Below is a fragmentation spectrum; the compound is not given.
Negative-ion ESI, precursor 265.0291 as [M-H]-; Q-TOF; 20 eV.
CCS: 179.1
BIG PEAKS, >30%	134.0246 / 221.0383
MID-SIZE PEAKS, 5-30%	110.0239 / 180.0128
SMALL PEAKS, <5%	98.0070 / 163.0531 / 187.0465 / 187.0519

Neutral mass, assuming [M-H]-: 265.0291 + 1.0073 = 266.0364 Da.
formula_candidates=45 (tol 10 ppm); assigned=C11H10N2O4S; error=+0.9 ppm; rdbe=8
Can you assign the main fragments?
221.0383 C10H9N2O2S-, loss of carbon dioxide (CO2)
110.0239 C5H4NO2-, loss of C6H5NO2S
Rough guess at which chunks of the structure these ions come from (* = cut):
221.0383 *c1csc(CCNC(=O)c2ccco2)n1
110.0239 *NC(=O)c1ccco1
The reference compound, O=C(O)c1csc(CCNC(=O)c2ccco2)n1, has the formula C11H10N2O4S.
